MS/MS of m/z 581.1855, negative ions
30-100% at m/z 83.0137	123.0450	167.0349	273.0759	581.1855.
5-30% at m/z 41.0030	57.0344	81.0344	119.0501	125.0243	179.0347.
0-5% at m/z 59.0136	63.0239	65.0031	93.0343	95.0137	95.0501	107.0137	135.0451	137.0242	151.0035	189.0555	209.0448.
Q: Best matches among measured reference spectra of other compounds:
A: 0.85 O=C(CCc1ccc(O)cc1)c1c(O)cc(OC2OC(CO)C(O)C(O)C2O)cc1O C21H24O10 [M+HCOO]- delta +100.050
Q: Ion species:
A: [M-H]-
Q: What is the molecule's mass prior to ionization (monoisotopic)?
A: 582.1949
Q: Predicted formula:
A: C27H34O14
Q: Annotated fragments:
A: 273.0759 C15H13O5-; 167.0349 C8H7O4-; 83.0137 C4H3O2-
Q: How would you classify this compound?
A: Flavonoid glycosides
Q: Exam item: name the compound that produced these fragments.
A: naringin dihydrochalcone
Q: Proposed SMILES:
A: CC1OC(OC2C(Oc3cc(O)c(C(=O)CCc4ccc(O)cc4)c(O)c3)OC(CO)C(O)C2O)C(O)C(O)C1O
Q: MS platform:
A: Orbitrap ID-X, MSn scans merged into one pseudo-MS2
Q: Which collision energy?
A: merged NCE 20/40/45/60
